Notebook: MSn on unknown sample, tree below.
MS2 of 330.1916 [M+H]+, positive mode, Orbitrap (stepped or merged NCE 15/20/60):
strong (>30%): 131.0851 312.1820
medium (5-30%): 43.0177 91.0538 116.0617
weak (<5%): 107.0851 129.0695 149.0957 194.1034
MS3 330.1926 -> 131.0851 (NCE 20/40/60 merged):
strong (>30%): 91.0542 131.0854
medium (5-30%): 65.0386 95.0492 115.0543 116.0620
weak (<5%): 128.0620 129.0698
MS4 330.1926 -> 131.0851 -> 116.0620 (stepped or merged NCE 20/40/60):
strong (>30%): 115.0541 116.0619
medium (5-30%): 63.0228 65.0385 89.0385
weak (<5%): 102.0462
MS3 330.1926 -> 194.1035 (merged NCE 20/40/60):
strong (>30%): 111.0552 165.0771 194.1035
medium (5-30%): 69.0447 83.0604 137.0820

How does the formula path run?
C17H24N5O2+ -(C7H13N5O2)-> C10H11+ -(CH3)-> C9H8+
C17H24N5O2+ -(C9H12O)-> C8H12N5O+
Suggest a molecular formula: C17H23N5O2
SMILES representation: c1(CNC(=O)N2CCn3nc(C)nc3C2)ccc(C(C)(C)O)cc1
